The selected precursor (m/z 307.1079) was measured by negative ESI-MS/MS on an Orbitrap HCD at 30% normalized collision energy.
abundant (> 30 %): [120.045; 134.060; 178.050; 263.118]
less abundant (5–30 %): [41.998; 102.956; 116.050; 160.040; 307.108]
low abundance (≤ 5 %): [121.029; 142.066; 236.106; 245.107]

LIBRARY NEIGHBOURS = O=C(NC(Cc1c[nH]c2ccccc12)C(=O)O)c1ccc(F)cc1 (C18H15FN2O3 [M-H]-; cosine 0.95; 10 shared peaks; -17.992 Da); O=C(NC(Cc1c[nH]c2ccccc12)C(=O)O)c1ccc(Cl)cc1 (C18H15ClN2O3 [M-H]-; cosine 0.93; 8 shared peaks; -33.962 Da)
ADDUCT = [M-H]-
NEUTRAL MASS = 308.1161
CANDIDATE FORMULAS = C13H16F4N2O2 (+1.3 ppm), C8H14F2N8O3 (-1.7 ppm), C18H16N2O3 (-3.0 ppm); 23 CHNOPSFCl formulas within 5 ppm
FORMULA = C18H16N2O3
FRAGMENTS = 263.118 C17H15N2O-; 178.050 C9H8NO3-; 160.040 C9H6NO2-; 134.060 C8H8NO-; 120.045 C7H6NO-
CLASS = Benzene and substituted derivatives
SMILES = O=C(NC(Cc1c[nH]c2ccccc12)C(=O)O)c1ccccc1
NAME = N-benzoyltryptophan
